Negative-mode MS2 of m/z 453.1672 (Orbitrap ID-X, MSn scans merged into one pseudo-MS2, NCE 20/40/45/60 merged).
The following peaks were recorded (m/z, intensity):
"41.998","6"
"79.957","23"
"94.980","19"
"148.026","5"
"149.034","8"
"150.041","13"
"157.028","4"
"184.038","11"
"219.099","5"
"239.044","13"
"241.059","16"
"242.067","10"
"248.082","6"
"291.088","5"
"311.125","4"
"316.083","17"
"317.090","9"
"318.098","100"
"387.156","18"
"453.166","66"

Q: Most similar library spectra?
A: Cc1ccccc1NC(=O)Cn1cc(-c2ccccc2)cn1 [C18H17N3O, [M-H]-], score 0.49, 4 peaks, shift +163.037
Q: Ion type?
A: [M-H]-
Q: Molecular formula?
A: C25H22N6O3
Q: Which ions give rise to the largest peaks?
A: 387.156 C21H19N6O2-, 318.098 C17H12N5O2-, 316.083 C17H10N5O2-
Q: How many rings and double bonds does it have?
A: 18
Q: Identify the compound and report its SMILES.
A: CC#CC(=O)N1CCC(n2c(=O)n(-c3ccc(Oc4ccccc4)cc3)c3c(N)ncnc32)C1
Q: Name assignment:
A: Tirabrutinib
